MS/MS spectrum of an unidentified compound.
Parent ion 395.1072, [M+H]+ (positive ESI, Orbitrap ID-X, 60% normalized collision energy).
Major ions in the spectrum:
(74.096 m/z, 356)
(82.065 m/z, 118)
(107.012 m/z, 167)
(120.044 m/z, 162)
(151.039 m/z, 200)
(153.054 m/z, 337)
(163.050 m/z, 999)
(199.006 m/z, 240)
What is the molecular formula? C18H19FN2O5S. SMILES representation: O=S(=O)(c1ccc2c(c1)OCCO2)N1CCC(COc2ccc(F)cn2)C1. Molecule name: 2-{[1-(2,3-dihydro-1,4-benzodioxine-6-sulfonyl)pyrrolidin-3-yl]methoxy}-5-fluoropyridine.
